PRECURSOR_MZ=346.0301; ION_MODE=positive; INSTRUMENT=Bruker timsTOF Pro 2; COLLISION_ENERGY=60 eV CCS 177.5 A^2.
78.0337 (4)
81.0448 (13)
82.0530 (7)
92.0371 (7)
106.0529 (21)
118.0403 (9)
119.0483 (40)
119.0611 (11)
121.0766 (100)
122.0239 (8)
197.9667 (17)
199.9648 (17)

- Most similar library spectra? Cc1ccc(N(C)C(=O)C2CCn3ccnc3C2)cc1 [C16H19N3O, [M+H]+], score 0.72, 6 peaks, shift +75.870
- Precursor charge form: [M+H]+
- Calculate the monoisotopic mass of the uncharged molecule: 345.0225
- Molecular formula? C14H12BrN5O
- Peak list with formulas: 197.9667 C6H5BrN3+, 121.0766 C7H9N2+, 119.0611 C7H7N2+, 118.0403 C6H4N3+, 106.0529 C6H6N2+, 92.0371 C5H4N2+, 82.0530 C4H6N2+, 81.0448 C4H5N2+
- Translate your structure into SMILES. Brc1cncc(-c2noc(C3CCCc4nccn43)n2)c1
